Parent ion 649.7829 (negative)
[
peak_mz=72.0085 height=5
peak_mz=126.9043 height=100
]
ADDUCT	[M-H]-
FORMULA	C15H12I3NO4
FRAGMENTS	72.0085 C2H2NO2-
CLASS	Organic acids and derivatives > Carboxylic acids and derivatives > Amino acids, peptides, and analogues
NP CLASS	Amino acids and Peptides > Small peptides
SMILES	NC(Cc1cc(I)c(Oc2ccc(O)c(I)c2)c(I)c1)C(=O)O
NAME	liothyronine
MAIN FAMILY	Hominidae
INSTRUMENT	Orbitrap ID-X
COLLISION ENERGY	30% (normalized)
